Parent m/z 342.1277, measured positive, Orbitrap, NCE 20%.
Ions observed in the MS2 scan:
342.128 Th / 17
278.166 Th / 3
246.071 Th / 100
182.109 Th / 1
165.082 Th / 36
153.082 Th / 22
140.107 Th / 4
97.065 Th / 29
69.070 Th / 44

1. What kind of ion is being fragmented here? [M+H]+
2. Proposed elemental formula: C15H20FN3O3S
3. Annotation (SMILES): N1(C)c2ccc(F)cc2N(CCNC(=O)C2CCCC2)S1(=O)=O
